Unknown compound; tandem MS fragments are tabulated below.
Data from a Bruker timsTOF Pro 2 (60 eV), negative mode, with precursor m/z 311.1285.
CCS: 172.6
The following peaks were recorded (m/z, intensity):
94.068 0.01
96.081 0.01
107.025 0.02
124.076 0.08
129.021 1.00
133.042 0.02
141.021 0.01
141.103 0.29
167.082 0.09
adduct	[M-H]-
formula	C14H21ClN4O2
groups	amide, pyrazole, aryl chloride
name	1-[2-(4-chloro-3,5-dimethyl-1H-pyrazol-1-yl)acetamido]cyclohexane-1-carboxamide
smiles	Cc1nn(CC(=O)NC2(C(N)=O)CCCCC2)c(C)c1Cl
